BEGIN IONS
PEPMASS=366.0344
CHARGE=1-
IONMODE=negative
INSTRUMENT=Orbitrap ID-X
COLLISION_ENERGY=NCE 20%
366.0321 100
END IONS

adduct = [M-H]-
neutral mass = 367.0411
formula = C20H11ClFNO3
